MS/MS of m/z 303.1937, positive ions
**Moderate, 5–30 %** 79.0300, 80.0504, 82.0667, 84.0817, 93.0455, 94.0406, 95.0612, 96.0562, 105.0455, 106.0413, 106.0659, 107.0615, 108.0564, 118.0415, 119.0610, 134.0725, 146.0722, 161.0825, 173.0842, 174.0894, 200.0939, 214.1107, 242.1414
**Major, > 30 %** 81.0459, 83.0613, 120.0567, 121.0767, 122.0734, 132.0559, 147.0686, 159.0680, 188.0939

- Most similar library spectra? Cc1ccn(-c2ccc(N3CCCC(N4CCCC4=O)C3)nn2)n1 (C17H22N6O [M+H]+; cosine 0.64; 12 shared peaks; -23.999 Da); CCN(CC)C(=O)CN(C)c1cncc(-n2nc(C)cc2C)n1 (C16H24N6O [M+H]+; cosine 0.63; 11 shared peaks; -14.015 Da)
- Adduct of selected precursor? [M+H]+
- Neutral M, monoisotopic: 302.1855
- Molecular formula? C15H22N6O
- Proposed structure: Cc1nccn1-c1cncc(N2CCC(NCCO)CC2)n1
- Instrument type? Bruker timsTOF Pro 2
- Which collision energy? 60 eV
- Collision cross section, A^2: 180.9
